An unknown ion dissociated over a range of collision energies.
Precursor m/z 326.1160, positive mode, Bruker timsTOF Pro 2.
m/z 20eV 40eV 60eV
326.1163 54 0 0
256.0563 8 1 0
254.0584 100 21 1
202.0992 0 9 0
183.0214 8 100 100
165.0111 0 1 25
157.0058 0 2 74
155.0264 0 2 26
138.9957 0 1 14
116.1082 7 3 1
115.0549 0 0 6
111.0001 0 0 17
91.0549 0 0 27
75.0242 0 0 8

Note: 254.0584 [C12H13ClNO3+] is the top peak at low CE, replaced by 183.0214 [C9H8ClO2+] once the energy is high.
Which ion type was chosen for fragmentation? [M+H]+
Q: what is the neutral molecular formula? C16H20ClNO4
Any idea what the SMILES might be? CC1(C)COCCN1C(=O)Cc1cc(Cl)c2c(c1)OCCO2
Record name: 2-(8-chloro-2,3-dihydro-1,4-benzodioxin-6-yl)-1-(3,3-dimethylmorpholin-4-yl)ethan-1-one
